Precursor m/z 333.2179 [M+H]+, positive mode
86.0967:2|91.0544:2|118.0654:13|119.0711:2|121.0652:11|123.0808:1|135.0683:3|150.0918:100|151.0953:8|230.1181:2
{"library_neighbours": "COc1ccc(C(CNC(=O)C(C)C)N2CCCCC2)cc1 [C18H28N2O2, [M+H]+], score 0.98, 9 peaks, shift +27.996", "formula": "C19H28N2O3", "smiles": "c1(C(CNC(=O)C2(O)CCC2)N2CCCCC2)ccccc1OC", "instrument": "Bruker timsTOF Pro 2", "collision_energy": "40 eV", "ccs": "181.8"}
